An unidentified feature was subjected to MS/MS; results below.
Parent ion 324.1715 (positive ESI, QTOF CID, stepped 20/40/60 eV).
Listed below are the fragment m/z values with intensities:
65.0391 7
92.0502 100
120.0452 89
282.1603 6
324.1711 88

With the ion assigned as [M+H]+, the free molecule has mass 324.1715 - 1.0073 = 323.1642.
formula_candidates=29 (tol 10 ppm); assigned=C19H21N3O2; error=+2.6 ppm; rdbe=11
Product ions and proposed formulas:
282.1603 C17H20N3O+, loss of ketene (C2H2O)
120.0452 C7H6NO+, loss of C12H16N2O
92.0502 C6H6N+, loss of C13H16N2O2
Final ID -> CC(=O)N1CC(C)CN(C(=O)c2cccnc2C)c2ccccc21 | C19H21N3O2
